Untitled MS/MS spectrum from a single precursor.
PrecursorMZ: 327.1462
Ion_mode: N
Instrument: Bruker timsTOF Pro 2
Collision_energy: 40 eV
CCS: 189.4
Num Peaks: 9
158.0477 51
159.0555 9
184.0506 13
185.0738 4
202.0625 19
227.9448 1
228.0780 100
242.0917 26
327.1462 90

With [M-H]- as the ion type, we get M = 327.1462 + 1.0073 = 328.1535.
Of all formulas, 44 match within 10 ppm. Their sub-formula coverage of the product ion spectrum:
C17H20N4O3 -0.2 ppm, 99%
C11H21N8O2P +2.9 ppm, 99%
C10H17FN10O2 +4.5 ppm, 99%
C15H19F3N4O +7.3 ppm, 94%
C13H16N10O +8.0 ppm, 99%
In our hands C17H20N4O3 and C13H16N10O covered the product ions equally; we went with C17H20N4O3 (-0.2 ppm, RDBE 10).
MS2 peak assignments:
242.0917 C13H12N3O2-, loss of C4H7NO
228.0780 C12H10N3O2-, loss of C5H9NO
202.0625 C10H8N3O2-, loss of C7H11NO
184.0506 C10H6N3O-, loss of C7H13NO2
159.0555 C9H7N2O-, loss of C8H12N2O2
158.0477 C9H6N2O-, loss of C8H13N2O2
Putative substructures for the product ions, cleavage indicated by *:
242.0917 *CC(C)NC(=O)c1ccc2c(=O)[nH]c(C)nc2c1
228.0780 *C(C)NC(=O)c1ccc2c(=O)[nH]c(C)nc2c1
202.0625 *NC(=O)c1ccc2c(=O)[nH]c(C)nc2c1
159.0555 *c1ccc2c(=O)[nH]c(C)nc2c1
The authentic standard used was 2-methyl-4-oxo-N-[1-(2-oxopyrrolidin-1-yl)propan-2-yl]-3,4-dihydroquinazoline-7-carboxamide, C17H20N4O3, SMILES Cc1nc2cc(C(=O)NC(C)CN3CCCC3=O)ccc2c(=O)[nH]1.
